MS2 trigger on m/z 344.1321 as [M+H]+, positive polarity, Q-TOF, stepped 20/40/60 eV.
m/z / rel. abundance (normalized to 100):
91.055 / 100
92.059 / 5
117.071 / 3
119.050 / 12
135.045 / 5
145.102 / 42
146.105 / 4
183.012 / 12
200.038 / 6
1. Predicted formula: C19H21NO3S
2. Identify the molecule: N-[(1-phenylcyclobutyl)methyl]-2,3-dihydro-1-benzofuran-5-sulfonamide
3. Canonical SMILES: O=S(=O)(NCC1(c2ccccc2)CCC1)c1ccc2c(c1)CCO2
